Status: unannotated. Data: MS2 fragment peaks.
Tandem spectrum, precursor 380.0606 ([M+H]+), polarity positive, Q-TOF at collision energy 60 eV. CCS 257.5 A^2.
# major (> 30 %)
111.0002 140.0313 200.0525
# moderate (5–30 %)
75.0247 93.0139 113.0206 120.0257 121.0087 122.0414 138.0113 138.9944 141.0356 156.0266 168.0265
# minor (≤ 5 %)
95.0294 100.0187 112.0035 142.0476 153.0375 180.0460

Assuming [M+H]+, what neutral mass results? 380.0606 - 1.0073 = 379.0533 Da.
158 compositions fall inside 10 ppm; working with C17H12ClF2N3O3 (-0.5 ppm; RDBE 12).
Can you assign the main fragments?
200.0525 C9H8F2NO2+, loss of C8H5ClN2O
168.0265 C8H4F2NO+, loss of C9H9ClN2O2
140.0313 C7H4F2N+, loss of C10H9ClN2O3
121.0087 C7H2FO+, loss of C10H11ClFN3O2
113.0206 C6H3F2+, loss of C11H10ClN3O3
Cleavage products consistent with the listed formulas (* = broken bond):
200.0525 *CNc1cc(C(=O)OC)c(F)cc1F
168.0265 *CNc1cc(C(*)=O)c(F)cc1F
140.0313 *CNc1cc(*)c(F)cc1F
113.0206 *c1cc(*)c(F)cc1F
Everything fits c1c(F)c(NCc2noc(-c3cccc(Cl)c3)n2)cc(C(=O)OC)c1F, a C17H12ClF2N3O3 molecule.
